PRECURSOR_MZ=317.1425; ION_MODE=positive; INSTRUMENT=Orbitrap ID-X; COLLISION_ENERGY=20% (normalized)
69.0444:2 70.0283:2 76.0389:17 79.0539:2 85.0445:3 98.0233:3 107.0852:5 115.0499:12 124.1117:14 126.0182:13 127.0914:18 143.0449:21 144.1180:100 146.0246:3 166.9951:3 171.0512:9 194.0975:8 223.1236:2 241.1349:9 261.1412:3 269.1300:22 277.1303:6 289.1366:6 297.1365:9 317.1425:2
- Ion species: [M+H]+
- Empirical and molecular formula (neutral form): C13H18F2N4O3
- Assign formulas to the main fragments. 297.1365 C13H18FN4O3+; 277.1303 C13H17N4O3+; 171.0512 C5H7N4O3+; 144.1180 C8H15FN+; 127.0914 C8H12F+; 124.1117 C8H14N+; 107.0852 C8H11+; 85.0445 C5H6F+
- List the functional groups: carboxylic acid, amide
- Elucidated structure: FC1(F)CCC(C(C)NC(=O)c2cn(CC(=O)O)nn2)CC1
